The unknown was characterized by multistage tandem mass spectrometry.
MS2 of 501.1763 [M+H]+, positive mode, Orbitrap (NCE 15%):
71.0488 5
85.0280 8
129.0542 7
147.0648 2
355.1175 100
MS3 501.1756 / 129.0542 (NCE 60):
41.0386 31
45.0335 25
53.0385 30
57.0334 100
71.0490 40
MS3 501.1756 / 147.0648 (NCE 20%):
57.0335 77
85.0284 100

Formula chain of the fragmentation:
C26H29O10+, minus C20H20O7 gives C6H9O3+
C26H29O10+, minus C20H18O6 gives C6H11O4+
Q: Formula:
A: C26H28O10
Q: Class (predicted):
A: Phenylpropanoids and polyketides / Flavonoids
Q: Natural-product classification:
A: Shikimates and Phenylpropanoids / Flavonoids
Q: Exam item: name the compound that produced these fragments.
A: Baohuoside II
Q: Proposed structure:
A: CC(C)=CCc1c(O)cc(O)c2c(=O)c(OC3OC(C)C(O)C(O)C3O)c(-c3ccc(O)cc3)oc12
Q: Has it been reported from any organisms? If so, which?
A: Epimedium sagittatum, Epimedium wushanense, among others
